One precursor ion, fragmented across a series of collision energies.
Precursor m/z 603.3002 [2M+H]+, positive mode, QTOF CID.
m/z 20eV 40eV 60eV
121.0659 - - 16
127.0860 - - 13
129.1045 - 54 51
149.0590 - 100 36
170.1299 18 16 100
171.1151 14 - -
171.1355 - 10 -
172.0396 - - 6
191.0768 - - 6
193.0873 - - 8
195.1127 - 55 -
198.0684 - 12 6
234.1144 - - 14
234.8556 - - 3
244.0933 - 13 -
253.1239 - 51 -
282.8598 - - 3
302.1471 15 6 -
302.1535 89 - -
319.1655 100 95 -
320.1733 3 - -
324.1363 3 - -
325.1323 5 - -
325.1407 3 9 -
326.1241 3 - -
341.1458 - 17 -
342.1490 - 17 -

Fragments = 302.1535 C13H24N3O3S+, 198.0684 C8H12N3OS+, 170.1299 C8H16N3O+, 127.0860 C6H11N2O+, 121.0659 C8H9O+
Formula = C13H23N3O3S
Name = 1-{1-[(1-methylcyclopropyl)methanesulfonyl]piperidin-3-yl}imidazolidin-2-one
Smiles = CC1(CS(=O)(=O)N2CCCC(N3CCNC3=O)C2)CC1
